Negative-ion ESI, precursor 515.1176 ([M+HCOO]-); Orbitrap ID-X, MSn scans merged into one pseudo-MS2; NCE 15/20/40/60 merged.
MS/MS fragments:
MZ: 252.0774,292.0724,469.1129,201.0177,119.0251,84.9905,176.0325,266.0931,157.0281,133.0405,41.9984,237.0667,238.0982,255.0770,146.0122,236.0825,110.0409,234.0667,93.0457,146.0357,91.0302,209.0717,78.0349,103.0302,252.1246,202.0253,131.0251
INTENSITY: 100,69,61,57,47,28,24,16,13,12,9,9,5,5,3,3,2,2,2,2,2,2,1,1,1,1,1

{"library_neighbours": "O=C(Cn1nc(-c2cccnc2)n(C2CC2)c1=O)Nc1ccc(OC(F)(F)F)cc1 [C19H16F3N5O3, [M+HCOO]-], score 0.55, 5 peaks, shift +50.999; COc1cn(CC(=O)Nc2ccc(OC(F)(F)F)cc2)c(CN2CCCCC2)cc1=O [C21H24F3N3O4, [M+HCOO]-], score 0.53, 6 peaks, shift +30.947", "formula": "C23H17F3N4O4", "fragments": "469.1129 C23H16F3N4O4-, 292.0724 C16H10N3O3-, 252.0774 C14H10N3O2-, 201.0177 C9H4F3O2-, 84.9905 CF3O-", "neutral_losses": "CH2O2 (formic acid from the adduct) to 469.1129", "diagnostic_ions": "41.9984 = cyanate", "name": "2-{3-benzyl-2,4-dioxo-1H,2H,3H,4H-pyrido[3,2-d]pyrimidin-1-yl}-N-[4-(trifluoromethoxy)phenyl]acetamide", "smiles": "O=C(Cn1c(=O)n(Cc2ccccc2)c(=O)c2ncccc21)Nc1ccc(OC(F)(F)F)cc1"}
